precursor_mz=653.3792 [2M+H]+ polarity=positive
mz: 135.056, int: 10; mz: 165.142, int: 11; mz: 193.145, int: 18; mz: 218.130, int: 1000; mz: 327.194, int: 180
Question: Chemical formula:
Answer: C17H22N6O
Question: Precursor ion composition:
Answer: C34H45N12O2+
Question: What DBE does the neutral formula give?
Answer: 10
Question: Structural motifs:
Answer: amide; pyrrolidine; pyrazole
Question: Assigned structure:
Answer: O=C(c1c[nH]nc1C1CC1)N1CCCC1Cn1cc(C2CC2)nn1
Question: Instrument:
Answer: Bruker timsTOF Pro 2
Question: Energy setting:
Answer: 40 eV
Question: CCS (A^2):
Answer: 250.5
